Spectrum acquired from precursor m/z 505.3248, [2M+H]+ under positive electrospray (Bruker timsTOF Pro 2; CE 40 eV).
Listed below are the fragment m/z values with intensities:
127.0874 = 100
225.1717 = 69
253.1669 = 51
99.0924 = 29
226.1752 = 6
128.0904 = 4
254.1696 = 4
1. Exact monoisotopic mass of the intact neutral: 252.1586
2. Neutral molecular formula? C12H20N4O2
3. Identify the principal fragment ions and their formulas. 253.1669 C12H21N4O2+, 225.1717 C11H21N4O+, 127.0874 C6H11N2O+
4. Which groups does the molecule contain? lactam; tertiary amine; piperazine
5. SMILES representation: CC1C(=O)NCCN1Cc1nnc(C(C)(C)C)o1
